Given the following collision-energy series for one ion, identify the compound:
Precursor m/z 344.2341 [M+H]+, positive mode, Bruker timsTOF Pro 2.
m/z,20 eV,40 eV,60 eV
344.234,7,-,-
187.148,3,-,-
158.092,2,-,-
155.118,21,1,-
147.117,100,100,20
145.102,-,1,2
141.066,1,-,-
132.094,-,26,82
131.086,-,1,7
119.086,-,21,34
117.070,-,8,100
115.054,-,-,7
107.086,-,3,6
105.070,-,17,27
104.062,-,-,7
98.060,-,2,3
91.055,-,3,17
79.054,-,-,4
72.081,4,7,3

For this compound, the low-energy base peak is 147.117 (C11H15+) and the high-energy base peak is 117.070 (C9H9+).
1. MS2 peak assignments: 155.118 C8H15N2O+, 147.117 C11H15+, 132.094 C10H12+, 119.086 C9H11+, 117.070 C9H9+, 91.055 C7H7+
2. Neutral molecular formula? C20H29N3O2
3. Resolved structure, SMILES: CC(C)(C)c1ccc(CNC(=O)NCC2CC(=O)N(C3CC3)C2)cc1
